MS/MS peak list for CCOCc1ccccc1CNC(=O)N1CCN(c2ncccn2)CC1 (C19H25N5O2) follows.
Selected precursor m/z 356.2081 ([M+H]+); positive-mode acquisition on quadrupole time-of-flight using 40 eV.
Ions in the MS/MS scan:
149.083 (100), 191.093 (90), 122.072 (72), 148.088 (66), 146.061 (59), 105.071 (26), 165.114 (16), 163.098 (9), 118.065 (8), 119.050 (7), 91.055 (7), 96.056 (7), 133.064 (5), 95.061 (4), 80.049 (3), 162.090 (3)
Ion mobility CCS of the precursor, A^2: 187.8
